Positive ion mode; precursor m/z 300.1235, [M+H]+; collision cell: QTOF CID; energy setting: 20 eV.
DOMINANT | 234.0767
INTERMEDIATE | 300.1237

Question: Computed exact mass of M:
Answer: 299.1158
Question: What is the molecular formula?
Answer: C17H17NO4
Question: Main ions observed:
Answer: 234.0767 C12H12NO4+
Question: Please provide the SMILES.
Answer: COc1cc(OC)cc(N2C(=O)C3C4C=CC(C4)C3C2=O)c1
